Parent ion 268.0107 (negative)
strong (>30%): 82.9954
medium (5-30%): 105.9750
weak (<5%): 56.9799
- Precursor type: [M-H]-
- Which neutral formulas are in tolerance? C11H11NO3S2 (-0.2 ppm), C9H5F2N5OS (-1.2 ppm), C10H7NO8 (+3.0 ppm), C12H4FN5S (+3.1 ppm); 18 CHNOPSFCl formulas within 5 ppm
- From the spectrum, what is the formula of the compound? C11H11NO3S2
- Assign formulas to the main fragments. 82.9954 C4H3S-
- The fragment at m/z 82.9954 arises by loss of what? C7H7NO3S
- Functional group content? phenol, aniline nitrogen, sulfonamide, benzene ring, thiophene
- Please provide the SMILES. CN(c1ccc(O)cc1)S(=O)(=O)c1cccs1
- Which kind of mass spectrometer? Orbitrap ID-X
- CE: NCE 60%
